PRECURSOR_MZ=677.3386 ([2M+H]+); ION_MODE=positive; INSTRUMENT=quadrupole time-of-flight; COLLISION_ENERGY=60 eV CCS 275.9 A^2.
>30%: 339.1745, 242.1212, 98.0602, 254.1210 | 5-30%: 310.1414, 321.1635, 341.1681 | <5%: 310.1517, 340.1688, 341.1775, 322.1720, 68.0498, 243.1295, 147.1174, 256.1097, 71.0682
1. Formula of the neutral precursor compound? C17H26N2O3S
2. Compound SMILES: CC(C)(C)c1ccc(S(=O)(=O)CCNC(=O)C2CCNC2)cc1
